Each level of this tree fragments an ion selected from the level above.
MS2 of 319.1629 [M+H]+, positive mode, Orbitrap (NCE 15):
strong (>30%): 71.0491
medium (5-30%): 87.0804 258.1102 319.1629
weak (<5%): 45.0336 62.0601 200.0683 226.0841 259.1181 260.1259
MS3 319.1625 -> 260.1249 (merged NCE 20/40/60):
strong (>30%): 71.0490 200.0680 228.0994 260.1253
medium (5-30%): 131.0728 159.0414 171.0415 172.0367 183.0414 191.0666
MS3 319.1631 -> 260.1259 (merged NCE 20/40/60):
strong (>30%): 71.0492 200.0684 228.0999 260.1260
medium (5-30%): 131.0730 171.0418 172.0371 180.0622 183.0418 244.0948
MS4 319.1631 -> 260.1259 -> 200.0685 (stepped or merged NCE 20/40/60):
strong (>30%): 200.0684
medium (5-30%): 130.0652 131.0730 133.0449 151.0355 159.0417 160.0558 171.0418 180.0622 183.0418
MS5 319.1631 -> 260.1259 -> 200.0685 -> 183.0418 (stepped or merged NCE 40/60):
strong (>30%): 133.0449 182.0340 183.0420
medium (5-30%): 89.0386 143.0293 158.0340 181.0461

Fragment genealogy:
C15H22F3N2O2+ -(C2H5NO)-> C13H17F3NO+ -(C3H8O)-> C10H9F3N+ -(H3N)-> C10H6F3+
Composition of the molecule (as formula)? C15H21F3N2O2
Enter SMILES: C(CCCC(=NOCCN)c1ccc(C(F)(F)F)cc1)OC
Name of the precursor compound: fluvoxamine
